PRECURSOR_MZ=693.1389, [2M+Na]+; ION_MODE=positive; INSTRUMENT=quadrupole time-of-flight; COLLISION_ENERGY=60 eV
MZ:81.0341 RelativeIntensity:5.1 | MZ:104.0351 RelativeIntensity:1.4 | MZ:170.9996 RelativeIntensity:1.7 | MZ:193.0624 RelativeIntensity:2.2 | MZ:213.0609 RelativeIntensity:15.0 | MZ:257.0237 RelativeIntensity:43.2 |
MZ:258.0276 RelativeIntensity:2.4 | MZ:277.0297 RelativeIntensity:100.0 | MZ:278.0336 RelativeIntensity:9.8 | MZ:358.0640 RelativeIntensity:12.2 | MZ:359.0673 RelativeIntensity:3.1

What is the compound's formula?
C15H14FN3O3S
RDB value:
10
Which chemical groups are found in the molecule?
aniline nitrogen; sulfonamide; benzene ring; furan; imidazole; aryl fluoride
In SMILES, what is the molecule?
Cn1cnc(S(=O)(=O)N(Cc2ccco2)c2ccccc2F)c1
